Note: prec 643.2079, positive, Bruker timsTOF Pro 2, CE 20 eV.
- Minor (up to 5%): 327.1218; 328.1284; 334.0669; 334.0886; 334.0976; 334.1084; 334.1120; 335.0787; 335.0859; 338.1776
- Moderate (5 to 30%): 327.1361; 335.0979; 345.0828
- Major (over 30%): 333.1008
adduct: [2M+Na]+
formula: C13H18N4O3S
